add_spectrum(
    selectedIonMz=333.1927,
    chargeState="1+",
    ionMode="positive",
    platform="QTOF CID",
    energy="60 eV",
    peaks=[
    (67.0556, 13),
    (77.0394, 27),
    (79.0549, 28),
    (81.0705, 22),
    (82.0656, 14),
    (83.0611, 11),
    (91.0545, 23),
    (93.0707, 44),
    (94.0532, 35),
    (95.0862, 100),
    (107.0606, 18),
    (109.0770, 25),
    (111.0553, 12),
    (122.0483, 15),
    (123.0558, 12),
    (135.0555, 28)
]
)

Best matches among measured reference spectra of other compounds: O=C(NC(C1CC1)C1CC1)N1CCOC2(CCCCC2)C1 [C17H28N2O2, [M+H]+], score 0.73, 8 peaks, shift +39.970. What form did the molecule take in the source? [M+H]+. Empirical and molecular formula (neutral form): C17H24N4O3. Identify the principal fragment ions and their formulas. 95.0862 C7H11+, 94.0532 C5H6N2+, 93.0707 C7H9+. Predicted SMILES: CN1C(=O)COC(C(=O)N2CCC3(CCC3)C2)C1c1cnn(C)c1. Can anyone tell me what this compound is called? (5S,6R)-6-{6-azaspiro[3.4]octane-6-carbonyl}-4-methyl-5-(1-methyl-1H-pyrazol-4-yl)morpholin-3-one.
